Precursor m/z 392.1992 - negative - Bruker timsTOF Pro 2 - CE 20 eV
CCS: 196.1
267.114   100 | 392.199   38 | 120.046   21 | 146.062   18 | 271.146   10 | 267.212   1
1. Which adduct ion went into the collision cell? [M-H]-
2. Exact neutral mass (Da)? 393.2052
3. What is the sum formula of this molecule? C23H27N3O3
4. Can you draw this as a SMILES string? c1ccccc1C(=O)NC(CC(=O)NCCC(=O)N1CCCC1)c1ccccc1
